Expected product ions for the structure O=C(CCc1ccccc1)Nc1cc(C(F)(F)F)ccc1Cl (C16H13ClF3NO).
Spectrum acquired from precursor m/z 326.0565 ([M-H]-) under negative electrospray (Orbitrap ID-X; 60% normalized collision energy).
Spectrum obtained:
mass=91.0424;height=34 (C6H5N-)
mass=193.9981;height=100 (C7H4ClF3N-)
mass=216.0810;height=77
